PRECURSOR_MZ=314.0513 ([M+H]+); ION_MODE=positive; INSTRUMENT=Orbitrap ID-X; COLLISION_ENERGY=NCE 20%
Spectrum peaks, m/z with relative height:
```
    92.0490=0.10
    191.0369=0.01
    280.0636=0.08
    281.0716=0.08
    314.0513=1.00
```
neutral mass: 313.0440
candidate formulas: C16H12ClN3S (-0.1 ppm), C7H14F3NO7S (-0.9 ppm), C11H15ClF2NO3P (-1.9 ppm), C8H7F4N5O4 (+1.9 ppm), C12H11NO9 (+2.1 ppm); 30 CHNOPSFCl formulas within 5 ppm
formula: C16H12ClN3S
fragments: 92.0490 C6H6N+
groups: thioether, benzene ring, pyridine, aryl chloride
smiles: Clc1ccc(-c2ccc(SCc3cccnc3)nn2)cc1
